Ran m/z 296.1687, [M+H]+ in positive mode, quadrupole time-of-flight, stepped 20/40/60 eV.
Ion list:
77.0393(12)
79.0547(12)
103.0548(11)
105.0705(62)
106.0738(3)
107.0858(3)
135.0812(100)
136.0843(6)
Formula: C16H25NO2S
Smiles: COc1ccc(C)cc1CSC(C)C(=O)NC(C)(C)C
